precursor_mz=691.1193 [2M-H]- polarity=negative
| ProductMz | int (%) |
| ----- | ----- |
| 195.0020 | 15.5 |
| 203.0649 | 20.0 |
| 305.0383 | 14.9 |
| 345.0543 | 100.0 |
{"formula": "C16H14N2O5S", "precursor_ion": "C32H27N4O10S2-", "smiles": "COc1cc(C#N)ccc1S(=O)(=O)N(C)c1ccccc1C(=O)O", "instrument": "Bruker timsTOF Pro 2", "collision_energy": "40 eV", "ccs": "230.3"}
